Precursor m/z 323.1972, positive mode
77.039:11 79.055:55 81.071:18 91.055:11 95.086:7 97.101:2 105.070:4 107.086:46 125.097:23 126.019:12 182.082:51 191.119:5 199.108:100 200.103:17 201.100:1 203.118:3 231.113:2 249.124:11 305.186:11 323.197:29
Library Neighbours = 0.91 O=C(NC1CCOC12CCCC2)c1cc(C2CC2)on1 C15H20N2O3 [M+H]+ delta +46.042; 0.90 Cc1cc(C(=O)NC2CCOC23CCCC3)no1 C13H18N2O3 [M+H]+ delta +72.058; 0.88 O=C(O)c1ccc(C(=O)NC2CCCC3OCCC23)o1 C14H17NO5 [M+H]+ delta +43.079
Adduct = [M+H]+
Formula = C17H26N2O4
Fragments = 199.108 C9H15N2O3+, 182.082 C9H12NO3+, 79.055 C6H7+
Smiles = C1CCC2(C1)OCCC2NC(=O)c1cc(COC(C)(C)C)on1
Instrument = Bruker timsTOF Pro 2
Collision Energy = 20/40/60 eV combined
Ccs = 185.8
